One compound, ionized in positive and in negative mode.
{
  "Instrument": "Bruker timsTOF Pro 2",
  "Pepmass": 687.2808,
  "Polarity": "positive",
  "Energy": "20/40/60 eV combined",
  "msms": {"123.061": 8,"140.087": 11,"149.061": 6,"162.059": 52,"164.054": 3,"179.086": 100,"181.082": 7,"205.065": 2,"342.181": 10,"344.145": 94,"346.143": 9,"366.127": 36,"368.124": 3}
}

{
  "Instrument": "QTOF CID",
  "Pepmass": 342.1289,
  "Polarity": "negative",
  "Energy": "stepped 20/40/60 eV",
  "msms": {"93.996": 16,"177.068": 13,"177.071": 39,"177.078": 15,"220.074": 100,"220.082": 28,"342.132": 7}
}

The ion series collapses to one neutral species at 343.1368 from 687.2808 as [2M+H]+, 343.1362 from 342.1289 as [M-H]-.
Question: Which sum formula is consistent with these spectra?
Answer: C15H22FN3O3S
Question: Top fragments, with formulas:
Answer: from the [2M+H]+ precursor, 140.087 C8H11FN+; 123.061 C8H8F+
Question: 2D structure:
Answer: CS(=O)(=O)N1CCCC(NC(=O)NCCc2ccc(F)cc2)C1
